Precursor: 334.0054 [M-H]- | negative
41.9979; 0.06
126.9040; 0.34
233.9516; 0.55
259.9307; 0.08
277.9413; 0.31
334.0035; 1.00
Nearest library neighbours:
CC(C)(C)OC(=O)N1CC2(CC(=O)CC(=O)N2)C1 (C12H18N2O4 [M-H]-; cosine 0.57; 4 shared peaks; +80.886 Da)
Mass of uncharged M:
335.0131
State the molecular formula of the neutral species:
C10H14IN3O2
Note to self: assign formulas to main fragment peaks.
277.9413 C6H5IN3O2-; 233.9516 C5H5IN3-; 126.9040 I-
What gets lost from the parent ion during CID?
C4H8 (butene) to 277.9413; C5H8O2 (a Boc group, as isobutene + CO2) to 233.9516
Which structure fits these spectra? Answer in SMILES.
CC(C)(C)OC(=O)N1Cc2[nH]nc(I)c2C1
MS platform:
Orbitrap ID-X
CE:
20% (normalized)
